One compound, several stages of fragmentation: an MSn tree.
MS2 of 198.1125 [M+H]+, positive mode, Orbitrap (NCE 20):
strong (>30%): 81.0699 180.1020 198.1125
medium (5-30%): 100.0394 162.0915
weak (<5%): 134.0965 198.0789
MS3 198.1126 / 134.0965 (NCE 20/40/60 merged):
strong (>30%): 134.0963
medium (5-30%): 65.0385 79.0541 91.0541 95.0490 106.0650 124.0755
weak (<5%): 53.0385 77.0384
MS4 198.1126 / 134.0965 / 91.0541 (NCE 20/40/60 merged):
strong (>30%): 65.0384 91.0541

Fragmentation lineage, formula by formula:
C10H16NO3+, minus CH4O3 gives C9H12N+, minus C2H5N gives C7H7+
Molecular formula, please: C10H15NO3
2D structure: CC(C)(C)c1cnc(CCC(=O)O)o1
